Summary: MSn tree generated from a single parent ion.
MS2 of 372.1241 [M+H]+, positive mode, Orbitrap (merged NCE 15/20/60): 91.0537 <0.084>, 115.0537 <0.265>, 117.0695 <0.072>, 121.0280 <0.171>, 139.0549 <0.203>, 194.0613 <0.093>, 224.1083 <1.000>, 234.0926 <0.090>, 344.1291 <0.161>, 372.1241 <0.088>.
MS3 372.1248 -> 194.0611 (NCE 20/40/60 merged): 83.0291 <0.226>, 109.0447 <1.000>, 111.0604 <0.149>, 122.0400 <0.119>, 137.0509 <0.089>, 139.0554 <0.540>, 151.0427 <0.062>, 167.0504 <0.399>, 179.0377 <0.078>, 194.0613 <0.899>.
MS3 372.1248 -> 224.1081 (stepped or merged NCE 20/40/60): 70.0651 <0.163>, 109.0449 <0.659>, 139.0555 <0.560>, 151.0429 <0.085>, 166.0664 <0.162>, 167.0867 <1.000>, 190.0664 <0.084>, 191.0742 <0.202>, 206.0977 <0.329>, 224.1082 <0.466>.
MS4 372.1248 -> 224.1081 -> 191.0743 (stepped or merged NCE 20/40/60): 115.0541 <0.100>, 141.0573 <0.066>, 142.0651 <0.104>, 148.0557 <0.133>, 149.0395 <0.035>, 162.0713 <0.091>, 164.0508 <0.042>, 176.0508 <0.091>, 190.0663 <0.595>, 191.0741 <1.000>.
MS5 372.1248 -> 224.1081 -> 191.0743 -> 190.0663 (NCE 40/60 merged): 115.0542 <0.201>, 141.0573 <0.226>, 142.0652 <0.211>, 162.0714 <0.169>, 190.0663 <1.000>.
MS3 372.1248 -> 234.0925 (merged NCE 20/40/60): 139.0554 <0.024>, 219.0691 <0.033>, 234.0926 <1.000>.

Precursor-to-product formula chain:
C20H19FNO5+ -(C10H10O3)-> C10H9FNO2+
C20H19FNO5+ -(C8H4O3)-> C12H15FNO2+ -(CH5O)-> C11H10FNO+ -(H)-> C11H9FNO+
C20H19FNO5+ -(C7H6O3)-> C13H13FNO2+
Q: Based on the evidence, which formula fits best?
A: C20H18FNO5
Q: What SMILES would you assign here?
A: CCC1Oc2ccccc2C(=O)N(CC(=O)c2cc(F)ccc2OC)C1=O
